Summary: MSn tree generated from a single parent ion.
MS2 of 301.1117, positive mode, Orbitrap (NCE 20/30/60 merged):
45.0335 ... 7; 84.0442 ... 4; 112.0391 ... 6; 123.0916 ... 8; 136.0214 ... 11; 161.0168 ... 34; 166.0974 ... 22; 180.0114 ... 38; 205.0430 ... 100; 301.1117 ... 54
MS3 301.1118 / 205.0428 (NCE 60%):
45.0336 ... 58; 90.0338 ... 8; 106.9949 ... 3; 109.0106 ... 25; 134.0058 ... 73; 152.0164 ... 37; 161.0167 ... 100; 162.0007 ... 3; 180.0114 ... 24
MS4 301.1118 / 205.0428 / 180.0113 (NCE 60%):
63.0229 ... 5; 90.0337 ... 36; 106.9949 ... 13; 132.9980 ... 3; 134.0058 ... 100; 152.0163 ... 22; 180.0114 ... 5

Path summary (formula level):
C15H17N4OS+, minus C5H8N2 gives C10H9N2OS+
Which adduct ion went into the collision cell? [M+H]+
Deduce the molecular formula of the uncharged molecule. C15H16N4OS
Can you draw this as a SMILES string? Cc1cc(C)n(CCNC(=O)c2nc3ccccc3s2)n1
